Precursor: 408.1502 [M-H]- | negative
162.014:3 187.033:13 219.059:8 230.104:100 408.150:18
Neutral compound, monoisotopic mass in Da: 409.1572
Assigned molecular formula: C21H23N5O2S
Peak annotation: 219.059 C11H11N2OS-, 187.033 C10H7N2S-
Give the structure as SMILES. COc1ccc(C)cc1-c1csc(NC(=O)C2CCN(c3ncccn3)CC2)n1
MS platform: Bruker timsTOF Pro 2
Which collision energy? 40 eV
Collision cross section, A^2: 212.2
